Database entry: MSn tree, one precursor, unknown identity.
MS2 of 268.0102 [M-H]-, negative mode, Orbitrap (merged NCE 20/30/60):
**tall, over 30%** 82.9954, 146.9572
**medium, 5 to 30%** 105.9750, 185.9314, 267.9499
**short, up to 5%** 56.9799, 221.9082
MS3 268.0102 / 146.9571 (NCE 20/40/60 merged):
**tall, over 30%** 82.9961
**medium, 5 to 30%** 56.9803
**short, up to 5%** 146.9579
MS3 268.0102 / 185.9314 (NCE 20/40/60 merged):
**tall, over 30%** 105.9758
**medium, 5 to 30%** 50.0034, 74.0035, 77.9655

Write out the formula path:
C11H10NO3S2-, minus C7H7NO gives C4H3O2S2-
FORMULA: C11H11NO3S2
SMILES: CN(c1ccc(O)cc1)S(=O)(=O)c1cccs1
